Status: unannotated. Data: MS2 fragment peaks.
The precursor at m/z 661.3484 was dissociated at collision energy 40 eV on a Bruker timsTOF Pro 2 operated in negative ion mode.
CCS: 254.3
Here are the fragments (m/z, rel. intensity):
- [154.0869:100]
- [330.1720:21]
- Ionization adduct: [2M-H]-
- what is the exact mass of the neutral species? 331.1784
- Any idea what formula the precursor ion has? C38H49N2O8-
- Assigned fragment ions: 330.1720 C19H24NO4-; 154.0869 C8H12NO2-
- The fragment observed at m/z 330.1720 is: C19H24NO4-
- What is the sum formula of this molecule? C19H25NO4
- Anyone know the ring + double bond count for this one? 8
- Which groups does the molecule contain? carboxylic acid; amide; benzene ring
- Annotation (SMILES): CCC(CNC(=O)C12CCCC1OCC2)(C(=O)O)c1ccccc1
